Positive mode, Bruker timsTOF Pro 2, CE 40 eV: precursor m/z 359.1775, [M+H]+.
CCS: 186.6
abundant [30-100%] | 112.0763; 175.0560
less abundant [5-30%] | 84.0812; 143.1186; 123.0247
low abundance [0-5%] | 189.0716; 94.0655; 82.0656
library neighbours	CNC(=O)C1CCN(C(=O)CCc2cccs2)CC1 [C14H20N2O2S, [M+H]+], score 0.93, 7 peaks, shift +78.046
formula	C20H23FN2O3
smiles	CNC(=O)C1CCN(C(=O)CCc2ccc(-c3ccccc3F)o2)CC1
